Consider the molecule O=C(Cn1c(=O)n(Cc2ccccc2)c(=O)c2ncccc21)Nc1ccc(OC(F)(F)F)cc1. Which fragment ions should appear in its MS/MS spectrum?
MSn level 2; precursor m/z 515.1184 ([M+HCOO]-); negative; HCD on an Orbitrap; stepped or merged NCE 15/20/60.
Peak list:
# mz	abundance
84.9900	16
119.0244	7
133.0400	11
176.0320	13
201.0170	59
237.0659	4
238.0976	4
252.0769	100
255.0766	5
266.0926	10
292.0718	30
469.1129	64
